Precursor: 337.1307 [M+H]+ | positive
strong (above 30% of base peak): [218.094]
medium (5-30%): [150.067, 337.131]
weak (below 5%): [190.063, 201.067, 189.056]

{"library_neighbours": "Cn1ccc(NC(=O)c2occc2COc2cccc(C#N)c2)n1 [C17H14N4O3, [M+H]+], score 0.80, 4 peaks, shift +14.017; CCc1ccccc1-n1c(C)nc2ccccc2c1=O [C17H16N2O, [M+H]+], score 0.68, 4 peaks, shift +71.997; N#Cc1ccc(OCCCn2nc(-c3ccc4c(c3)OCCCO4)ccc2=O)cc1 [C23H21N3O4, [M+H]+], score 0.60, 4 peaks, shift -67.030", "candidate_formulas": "C18H16N4O3 (+3.5 ppm), C14H20F3N2O2P (+5.9 ppm), C8H17ClF4N8 (+9.9 ppm); 65 CHNOPSFCl formulas within 10 ppm", "formula": "C18H16N4O3", "name": "3-[(3-cyanophenoxy)methyl]-N-(1-ethyl-1H-pyrazol-4-yl)furan-2-carboxamide", "smiles": "CCn1cc(NC(=O)c2occc2COc2cccc(C#N)c2)cn1", "instrument": "Bruker timsTOF Pro 2", "collision_energy": "20 eV", "ccs": "176.2"}
